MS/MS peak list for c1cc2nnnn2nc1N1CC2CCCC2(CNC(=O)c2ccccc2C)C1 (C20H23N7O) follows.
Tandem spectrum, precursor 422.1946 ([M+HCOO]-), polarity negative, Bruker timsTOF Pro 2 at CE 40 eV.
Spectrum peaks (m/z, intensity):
intense [30-100%]: 91.0302, 196.0640 [C10H6N5-], 293.1657, 376.1877 [C20H22N7O-]
moderate [5-30%]: 134.0606 [C8H8NO-], 169.0536, 173.1074, 255.1503 [C16H19N2O-], 320.1771
faint [0-5%]: 65.9982, 156.0455, 158.0604 [C10H8NO-], 159.0929, 168.0449, 181.0401, 214.1220 [C14H16NO-], 226.1227 [C15H16NO-], 348.1827
CCS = 200.2
